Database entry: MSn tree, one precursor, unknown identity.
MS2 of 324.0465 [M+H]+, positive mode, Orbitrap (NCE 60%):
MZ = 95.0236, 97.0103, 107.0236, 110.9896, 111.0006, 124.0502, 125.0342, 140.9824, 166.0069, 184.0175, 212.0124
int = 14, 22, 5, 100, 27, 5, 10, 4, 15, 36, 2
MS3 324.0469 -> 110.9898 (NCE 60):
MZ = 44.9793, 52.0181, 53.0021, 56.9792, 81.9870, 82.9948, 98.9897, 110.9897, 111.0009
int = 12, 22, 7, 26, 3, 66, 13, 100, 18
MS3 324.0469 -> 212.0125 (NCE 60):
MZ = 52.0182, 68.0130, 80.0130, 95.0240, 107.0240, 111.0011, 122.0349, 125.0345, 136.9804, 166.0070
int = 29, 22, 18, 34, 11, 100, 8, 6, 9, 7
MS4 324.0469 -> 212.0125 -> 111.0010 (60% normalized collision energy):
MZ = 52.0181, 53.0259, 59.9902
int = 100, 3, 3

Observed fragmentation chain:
C13H14N3O3S2+ -(C8H11N3O2S)-> C5H3OS+
C13H14N3O3S2+ -(C6H8S)-> C7H6N3O3S+ -(C3H3NO3)-> C4H3N2S+
formula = C13H13N3O3S2
name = ethyl 4-amino-2-{[2-oxo-2-(2-thienyl)ethyl]sulfanyl}-5-pyrimidinecarboxylate
smiles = S(CC(=O)c1cccs1)c1ncc(C(=O)OCC)c(N)n1
